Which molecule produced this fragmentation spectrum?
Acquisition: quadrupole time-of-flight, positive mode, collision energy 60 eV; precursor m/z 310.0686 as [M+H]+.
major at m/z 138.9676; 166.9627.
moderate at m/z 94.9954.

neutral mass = 309.0606
formula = C13H15N3O2S2
smiles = CNC(=O)N1CCN(C(=O)c2cc3sccc3s2)CC1
